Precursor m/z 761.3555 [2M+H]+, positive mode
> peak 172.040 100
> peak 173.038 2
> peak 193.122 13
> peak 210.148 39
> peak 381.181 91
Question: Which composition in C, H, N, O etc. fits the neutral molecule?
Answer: C22H24N2O4
Question: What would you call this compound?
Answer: N-[2-(3,4-diethoxyphenyl)ethyl]-1-oxo-1,2-dihydroisoquinoline-4-carboxamide
Question: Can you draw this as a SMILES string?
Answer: CCOc1ccc(CCNC(=O)c2c[nH]c(=O)c3ccccc23)cc1OCC
Question: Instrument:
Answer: Bruker timsTOF Pro 2
Question: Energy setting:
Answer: 40 eV
Question: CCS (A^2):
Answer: 257.3
